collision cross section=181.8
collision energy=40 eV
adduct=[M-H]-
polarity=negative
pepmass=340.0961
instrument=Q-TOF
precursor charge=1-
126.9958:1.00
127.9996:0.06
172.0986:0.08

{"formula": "C16H20ClNO5", "smiles": "O=C(O)CCN(C(=O)COc1ccccc1Cl)C1CCOCC1"}
